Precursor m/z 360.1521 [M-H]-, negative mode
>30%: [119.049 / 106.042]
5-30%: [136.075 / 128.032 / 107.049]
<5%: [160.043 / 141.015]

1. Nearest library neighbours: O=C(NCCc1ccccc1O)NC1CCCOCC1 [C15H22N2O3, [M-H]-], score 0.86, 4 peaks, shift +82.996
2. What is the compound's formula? C19H21F2N3O2
3. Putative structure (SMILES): O=C(NCCc1cccc(O)c1)NC1CCN(c2c(F)cccc2F)C1
4. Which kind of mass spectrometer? Bruker timsTOF Pro 2
5. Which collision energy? 60 eV
6. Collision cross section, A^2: 184.2
